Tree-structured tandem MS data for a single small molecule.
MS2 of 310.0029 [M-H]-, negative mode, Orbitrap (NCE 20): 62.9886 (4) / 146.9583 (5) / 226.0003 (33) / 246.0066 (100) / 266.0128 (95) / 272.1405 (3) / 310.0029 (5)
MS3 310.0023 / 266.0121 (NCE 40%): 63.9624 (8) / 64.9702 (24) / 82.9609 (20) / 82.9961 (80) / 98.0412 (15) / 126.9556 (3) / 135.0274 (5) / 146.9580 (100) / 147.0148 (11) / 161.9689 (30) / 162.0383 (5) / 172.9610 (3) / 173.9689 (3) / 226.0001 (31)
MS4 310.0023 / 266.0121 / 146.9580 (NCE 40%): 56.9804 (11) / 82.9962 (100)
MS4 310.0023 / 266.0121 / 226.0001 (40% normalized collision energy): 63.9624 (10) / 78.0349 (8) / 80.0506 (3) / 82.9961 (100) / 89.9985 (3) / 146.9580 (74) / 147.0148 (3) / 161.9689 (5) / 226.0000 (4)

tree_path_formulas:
C10H10F2NO4S2-, minus CO2 gives C9H10F2NO2S2-, minus C5H7F2N gives C4H3O2S2-
C10H10F2NO4S2-, minus CO2 gives C9H10F2NO2S2-, minus F2H2 gives C9H8NO2S2-
Formula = C10H11F2NO4S2
Smiles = O=C(O)C1CN(S(=O)(=O)c2ccsc2)CCC1(F)F
